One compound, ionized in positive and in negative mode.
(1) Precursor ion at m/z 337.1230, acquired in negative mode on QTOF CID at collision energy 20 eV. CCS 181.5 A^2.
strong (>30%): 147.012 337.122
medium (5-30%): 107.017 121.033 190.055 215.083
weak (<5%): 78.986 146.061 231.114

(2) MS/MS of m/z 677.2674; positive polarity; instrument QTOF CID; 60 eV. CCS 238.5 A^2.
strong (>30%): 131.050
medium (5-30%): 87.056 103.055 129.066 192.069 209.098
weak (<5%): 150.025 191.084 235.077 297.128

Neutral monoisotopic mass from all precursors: 338.1303 from 337.1230 as [M-H]-, 338.1301 from 677.2674 as [2M+H]+.
- Which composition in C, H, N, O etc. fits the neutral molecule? C16H22N2O4S
- Peak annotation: from the [2M+H]+ precursor, 192.069 C7H14NO3S+, 131.050 C9H7O+, 129.066 C5H9N2O2+, 103.055 C8H7+, 87.056 C3H7N2O+
- Suggested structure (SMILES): CC(C)S(=O)(=O)CC(=O)N1CCNC(=O)CC1c1ccccc1
- Can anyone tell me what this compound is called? 7-phenyl-1-[2-(propane-2-sulfonyl)acetyl]-1,4-diazepan-5-one
